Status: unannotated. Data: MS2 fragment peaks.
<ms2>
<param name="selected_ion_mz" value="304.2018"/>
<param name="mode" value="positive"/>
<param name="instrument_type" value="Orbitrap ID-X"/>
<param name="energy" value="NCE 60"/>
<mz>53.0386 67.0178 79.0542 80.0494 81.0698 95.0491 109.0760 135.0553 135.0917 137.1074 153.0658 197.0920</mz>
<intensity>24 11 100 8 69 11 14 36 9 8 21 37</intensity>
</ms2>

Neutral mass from [M+H]+: 304.2018 - 1.0073 = 303.1945 Da.
There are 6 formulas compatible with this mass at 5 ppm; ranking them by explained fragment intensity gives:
C17H25N3O2 -0.5 ppm, 89%
C10H22FN9O +4.6 ppm, 73%
C14H26FN3O3 -4.3 ppm, 70%
C10H25N9S -2.8 ppm, 67%
Fragment-based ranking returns C17H25N3O2; error = -0.5 ppm, RDBE = 7.
Identify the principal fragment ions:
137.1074 C8H13N2+, loss of C9H13NO2
135.0917 C8H11N2+, loss of C9H15NO2
135.0553 C7H7N2O+, loss of C10H19NO
109.0760 C6H9N2+, loss of C11H17NO2
95.0491 C6H7O+, loss of C11H19N3O
81.0698 C6H9+, loss of C11H17N3O2
79.0542 C6H7+, loss of C11H19N3O2
67.0178 C4H3O+, loss of C13H23N3O
53.0386 C4H5+, loss of C13H21N3O2
Q: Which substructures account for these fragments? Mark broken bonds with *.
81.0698 *CC=CC1CC1
79.0542 *CC=CC1CC1
Answer: C17H25N3O2, CCn1nc2c(c1C(=O)NCC=CC1CC1)CC(C)OC2C
